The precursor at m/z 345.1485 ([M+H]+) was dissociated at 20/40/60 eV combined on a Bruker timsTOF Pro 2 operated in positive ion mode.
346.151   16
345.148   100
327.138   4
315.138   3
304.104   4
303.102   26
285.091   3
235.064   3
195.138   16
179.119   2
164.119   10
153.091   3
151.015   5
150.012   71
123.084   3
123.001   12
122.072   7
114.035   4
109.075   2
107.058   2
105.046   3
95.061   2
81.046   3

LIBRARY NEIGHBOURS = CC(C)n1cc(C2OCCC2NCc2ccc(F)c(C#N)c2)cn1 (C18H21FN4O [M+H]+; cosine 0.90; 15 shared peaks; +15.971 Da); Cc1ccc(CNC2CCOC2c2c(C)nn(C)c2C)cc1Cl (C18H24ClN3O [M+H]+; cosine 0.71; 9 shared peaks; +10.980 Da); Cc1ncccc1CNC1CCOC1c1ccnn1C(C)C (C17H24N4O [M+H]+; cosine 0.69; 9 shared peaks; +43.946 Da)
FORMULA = C18H21ClN4O
NEUTRAL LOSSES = C3H6 (propene) to 303.102
SMILES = N#Cc1ccc(CNC2CCOC2c2cnn(C(C)C)c2)c(Cl)c1
